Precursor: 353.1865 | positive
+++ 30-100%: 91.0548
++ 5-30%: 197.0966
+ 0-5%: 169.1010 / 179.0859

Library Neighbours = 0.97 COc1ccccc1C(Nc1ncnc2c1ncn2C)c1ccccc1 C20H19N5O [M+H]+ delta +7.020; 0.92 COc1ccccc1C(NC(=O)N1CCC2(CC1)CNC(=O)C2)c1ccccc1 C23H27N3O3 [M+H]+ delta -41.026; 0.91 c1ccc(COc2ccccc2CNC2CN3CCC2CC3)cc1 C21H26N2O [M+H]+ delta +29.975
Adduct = [M+H]+
Neutral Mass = 352.1787
Candidate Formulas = C21H24N2O3 (+1.5 ppm), C13H29ClN6OS (-5.6 ppm), C21H27ClF2 (+6.5 ppm), C15H29ClN2O5 (+7.7 ppm); 49 CHNOPSFCl formulas within 10 ppm
Formula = C21H24N2O3
Precursor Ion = C21H25N2O3+
Fragments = 197.0966 C14H13O+; 91.0548 C7H7+
Diagnostic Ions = 91.0548 = benzyl/tropylium
Smiles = COc1ccccc1C(NC(=O)N1CC(O)(C2CC2)C1)c1ccccc1
Instrument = Bruker timsTOF Pro 2
Collision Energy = 40 eV
Ccs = 189.6
